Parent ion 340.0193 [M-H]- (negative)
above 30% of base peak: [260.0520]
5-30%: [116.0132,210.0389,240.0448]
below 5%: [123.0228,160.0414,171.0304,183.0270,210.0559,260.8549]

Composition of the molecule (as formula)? C15H10ClF2NO4
What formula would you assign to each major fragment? 260.0520 C14H8F2NO2-; 240.0448 C14H7FNO2-; 116.0132 C7H2NO-
Name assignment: 2-chloro-5-[3-(difluoromethoxy)benzamido]benzoic acid
What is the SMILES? c1cc(OC(F)F)cc(C(=O)Nc2ccc(Cl)c(C(=O)O)c2)c1
Instrument: Bruker timsTOF Pro 2
Collision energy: 40 eV
CCS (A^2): 177.4
